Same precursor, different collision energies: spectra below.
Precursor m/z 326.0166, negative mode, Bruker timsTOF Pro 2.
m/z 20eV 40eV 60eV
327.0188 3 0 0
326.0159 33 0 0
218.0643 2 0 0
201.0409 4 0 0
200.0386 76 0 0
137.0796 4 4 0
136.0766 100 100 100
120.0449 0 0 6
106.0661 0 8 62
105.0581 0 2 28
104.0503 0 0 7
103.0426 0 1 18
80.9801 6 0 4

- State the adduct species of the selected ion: [M-H]-
- Which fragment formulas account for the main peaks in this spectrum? 200.0386 C8H10NO3S-; 136.0766 C8H10NO-; 106.0661 C7H8N-; 105.0581 C7H7N-; 103.0426 C7H5N-
- Suggest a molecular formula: C13H13NO5S2
- Structure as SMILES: COCc1cccc(NS(=O)(=O)c2cc(C(=O)O)cs2)c1
